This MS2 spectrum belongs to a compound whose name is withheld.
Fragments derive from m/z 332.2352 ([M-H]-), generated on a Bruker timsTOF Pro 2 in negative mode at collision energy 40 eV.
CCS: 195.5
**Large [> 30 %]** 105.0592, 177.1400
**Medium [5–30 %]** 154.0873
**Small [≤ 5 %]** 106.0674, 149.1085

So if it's [M-H]-, the molecule itself is 332.2352 + 1.0073 = 333.2425 Da.
Formula: C19H31N3O2, +2.5 ppm, RDBE 6 (one of 11 candidates at 10 ppm).
Diagnostic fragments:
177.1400 C11H17N2-, loss of C8H13NO2
154.0873 C8H12NO2-, loss of C11H18N2
106.0674 C7H8N-, loss of C12H22N2O2
105.0592 C7H7N-, loss of C12H23N2O2
Fragment-to-structure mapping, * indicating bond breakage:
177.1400 *Nc1cccc(CN(CC)CC)c1
154.0873 *C(=O)C(C)NC(=O)C(C)(C)C
106.0674 *Cc1cccc(N*)c1
105.0592 *Cc1cccc(N*)c1
Pretty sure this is N-[1-({3-[(diethylamino)methyl]phenyl}carbamoyl)ethyl]-2,2-dimethylpropanamide, C19H31N3O2, SMILES CCN(CC)Cc1cccc(NC(=O)C(C)NC(=O)C(C)(C)C)c1.
